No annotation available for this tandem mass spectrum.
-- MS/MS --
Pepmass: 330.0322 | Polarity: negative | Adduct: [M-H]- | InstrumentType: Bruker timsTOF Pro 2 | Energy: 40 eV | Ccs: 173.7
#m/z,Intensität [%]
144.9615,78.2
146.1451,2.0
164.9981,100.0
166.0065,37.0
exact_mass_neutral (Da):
331.0378
Determine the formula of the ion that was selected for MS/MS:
C14H14Cl2NO4-
MS2 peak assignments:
166.0065 C8H5ClNO-; 144.9615 C6H3Cl2-
Any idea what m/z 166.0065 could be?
C8H5ClNO-
Product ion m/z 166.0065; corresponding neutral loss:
C6H9ClO3
What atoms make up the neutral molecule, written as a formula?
C14H15Cl2NO4
Equivalents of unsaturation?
7
Structural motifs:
carboxylic acid; amide; benzene ring; aryl chloride
Annotated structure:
O=C(O)CN(C(=O)c1cc(Cl)ccc1Cl)C1CCOCC1
